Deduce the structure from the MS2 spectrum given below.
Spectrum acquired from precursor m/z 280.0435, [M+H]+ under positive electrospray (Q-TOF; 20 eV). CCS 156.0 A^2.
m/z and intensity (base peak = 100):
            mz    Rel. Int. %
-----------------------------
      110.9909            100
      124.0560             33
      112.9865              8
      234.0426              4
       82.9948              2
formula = C13H10FNO3S
smiles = O=C(NC(C(=O)O)c1ccccc1F)c1ccsc1
